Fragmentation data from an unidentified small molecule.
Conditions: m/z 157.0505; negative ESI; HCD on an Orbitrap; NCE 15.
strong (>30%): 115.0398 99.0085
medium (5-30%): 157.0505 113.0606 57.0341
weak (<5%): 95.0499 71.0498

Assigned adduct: [M-H]-. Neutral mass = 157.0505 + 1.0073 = 158.0578 Da.
No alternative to C7H10O4 lies within 5 ppm; its error is -0.8 ppm and RDBE is 3.
Can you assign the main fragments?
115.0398 C5H7O3-, loss of C2H2O
113.0606 C6H9O2-, loss of carbon dioxide (CO2)
99.0085 C4H3O3-, loss of C3H6O
71.0498 C4H7O-, loss of C3H2O3
57.0341 C3H5O-, loss of C4H4O3
Suggested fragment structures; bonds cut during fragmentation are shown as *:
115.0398 *CC(=O)CCC(=O)O
113.0606 *CCC(=O)CC(C)=O
99.0085 *C(=O)CCC(=O)O
71.0498 *CCC(=O)C*
On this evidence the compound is 4,6-DIOXOHEPTANOIC ACID (C7H10O4), SMILES C(CC(=O)CC(C)=O)C(=O)O.
